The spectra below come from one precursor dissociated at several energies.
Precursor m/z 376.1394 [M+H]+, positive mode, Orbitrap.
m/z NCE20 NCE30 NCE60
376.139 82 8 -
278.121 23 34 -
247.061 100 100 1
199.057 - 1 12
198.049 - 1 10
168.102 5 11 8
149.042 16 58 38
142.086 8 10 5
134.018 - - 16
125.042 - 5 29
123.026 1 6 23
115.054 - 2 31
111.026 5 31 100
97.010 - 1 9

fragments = 278.121 C15H20NO2S+, 247.061 C14H15S2+, 149.042 C9H9S+, 142.086 C7H12NO2+, 134.018 C8H6S+, 125.042 C7H9S+, 123.026 C7H7S+
formula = C20H25NO2S2
class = Piperidinecarboxylic acids and derivatives
name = tiagabine
smiles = Cc1ccsc1C(=CCCN1CCCC(C(=O)O)C1)c1sccc1C
